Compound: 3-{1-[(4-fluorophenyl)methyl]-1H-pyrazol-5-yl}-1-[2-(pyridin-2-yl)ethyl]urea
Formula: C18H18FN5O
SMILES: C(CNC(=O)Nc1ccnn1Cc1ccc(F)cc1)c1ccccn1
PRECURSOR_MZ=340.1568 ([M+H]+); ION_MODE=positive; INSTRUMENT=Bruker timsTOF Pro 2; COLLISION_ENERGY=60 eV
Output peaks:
109.045 100 C7H6F+
106.065 60 C7H8N+
94.065 11 C6H8N+
83.030 9
78.035 9
149.072 2 C8H9N2O+
Collision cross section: 172.0
